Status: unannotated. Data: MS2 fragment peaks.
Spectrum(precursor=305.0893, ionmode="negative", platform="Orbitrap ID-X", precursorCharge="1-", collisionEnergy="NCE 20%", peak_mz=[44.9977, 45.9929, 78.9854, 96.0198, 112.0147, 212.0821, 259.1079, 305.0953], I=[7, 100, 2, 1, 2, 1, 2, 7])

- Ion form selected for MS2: [M+HCOO]-
- Monoisotopic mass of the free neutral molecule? 260.0909
- Identify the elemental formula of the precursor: C13H13N4O5-
- Label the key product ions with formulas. 45.9929 NO2-
- m/z 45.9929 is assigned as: NO2-
- Neutral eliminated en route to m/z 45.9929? C13H13N3O3
- Formula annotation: C12H12N4O3
- RDBE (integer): 9
- To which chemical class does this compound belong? Organic nitro compounds
- Which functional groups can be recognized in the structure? amide, nitro, benzene ring, imidazole
- Identified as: Benznidazole
- Give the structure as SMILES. O=C(Cn1ccnc1[N+](=O)[O-])NCc1ccccc1
